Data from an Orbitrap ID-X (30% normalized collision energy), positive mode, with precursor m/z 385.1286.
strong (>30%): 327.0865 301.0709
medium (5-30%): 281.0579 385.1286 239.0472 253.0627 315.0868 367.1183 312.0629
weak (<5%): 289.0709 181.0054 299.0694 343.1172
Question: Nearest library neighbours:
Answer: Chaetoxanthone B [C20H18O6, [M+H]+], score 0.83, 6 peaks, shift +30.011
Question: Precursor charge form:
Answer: [M+H]+
Question: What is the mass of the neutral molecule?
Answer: 384.1209
Question: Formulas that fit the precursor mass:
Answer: C16H17N8O2P (+0.3 ppm), C21H20O7 (+1.1 ppm), C11H22Cl2F4N6 (-1.5 ppm), C13H25Cl2F3N2O3 (+4.9 ppm); 69 CHNOPSFCl formulas within 5 ppm
Question: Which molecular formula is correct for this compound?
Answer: C21H20O7
Question: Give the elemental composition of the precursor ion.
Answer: C21H21O7+
Question: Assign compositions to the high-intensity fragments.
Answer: 367.1183 C21H19O6+; 327.0865 C18H15O6+; 315.0868 C17H15O6+; 312.0629 C17H12O6+; 301.0709 C16H13O6+
Question: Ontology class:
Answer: Benzopyrans / 1-benzopyrans
Question: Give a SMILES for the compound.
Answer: COc1c2c(c(O)c3c(=O)c4c(OC)cccc4oc13)C1CCCC(C)(O2)O1
